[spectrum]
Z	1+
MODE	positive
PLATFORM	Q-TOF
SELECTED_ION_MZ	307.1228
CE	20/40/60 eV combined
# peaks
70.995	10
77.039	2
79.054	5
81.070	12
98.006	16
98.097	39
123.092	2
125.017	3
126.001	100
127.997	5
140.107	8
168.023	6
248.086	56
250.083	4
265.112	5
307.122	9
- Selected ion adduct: [M+H]+
- State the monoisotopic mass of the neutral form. 306.1150
- Annotated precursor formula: C14H19N4O2S+
- Annotated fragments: 265.112 C12H17N4OS+, 248.086 C12H14N3OS+, 168.023 C6H6N3OS+, 140.107 C8H14NO+, 98.097 C6H12N+, 98.006 C4H4NS+, 81.070 C6H9+, 79.054 C6H7+
- Can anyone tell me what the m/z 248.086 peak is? C12H14N3OS+
- Neutral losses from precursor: C2H2O (ketene) to 265.112
- What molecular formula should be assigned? C14H18N4O2S
- Count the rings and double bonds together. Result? 8
- Structural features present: amide, thiazole
- Proposed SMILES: CC(=O)NC1(c2noc(-c3scnc3C)n2)CCCCC1
